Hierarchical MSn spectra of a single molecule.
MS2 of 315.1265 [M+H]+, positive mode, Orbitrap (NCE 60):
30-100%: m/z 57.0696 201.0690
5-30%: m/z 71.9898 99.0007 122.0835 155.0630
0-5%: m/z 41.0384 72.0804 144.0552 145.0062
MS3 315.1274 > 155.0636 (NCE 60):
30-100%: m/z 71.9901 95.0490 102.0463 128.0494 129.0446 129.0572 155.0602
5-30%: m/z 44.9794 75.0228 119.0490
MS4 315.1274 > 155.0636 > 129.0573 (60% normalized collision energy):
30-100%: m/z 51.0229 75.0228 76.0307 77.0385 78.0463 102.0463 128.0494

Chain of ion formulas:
C16H19N4OS+ -(C9H8N2O)-> C7H11N2S+
Formula: C16H18N4OS
Smiles: CC(C)CNc1nc(C(=O)Nc2cccc3[nH]ccc23)cs1
